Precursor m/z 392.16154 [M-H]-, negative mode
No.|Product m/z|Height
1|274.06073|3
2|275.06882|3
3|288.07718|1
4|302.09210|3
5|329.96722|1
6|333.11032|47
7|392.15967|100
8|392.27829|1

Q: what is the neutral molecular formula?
C22H23N3O4
Enter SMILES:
C#Cc1cccc(Nc2ncnc3cc(OCCOC)c(OCCOC)cc23)c1
Identified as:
Erlotinib
Which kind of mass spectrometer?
Orbitrap ID-X
Which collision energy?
20% (normalized)
